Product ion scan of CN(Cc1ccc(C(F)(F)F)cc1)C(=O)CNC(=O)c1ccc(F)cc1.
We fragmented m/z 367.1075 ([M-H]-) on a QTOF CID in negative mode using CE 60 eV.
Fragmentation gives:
tall (above 30% of base peak) at m/z 145.0271 [C7H4F3-].
medium (5-30%) at m/z 95.0306 [C6H4F-]; 114.0352 [C8H4N-]; 133.0337 [C8H4FN-]; 134.0415 [C8H5FN-]; 138.0375.
short (below 5%) at m/z 113.0264 [C8H3N-]; 159.0416 [C8H6F3-].
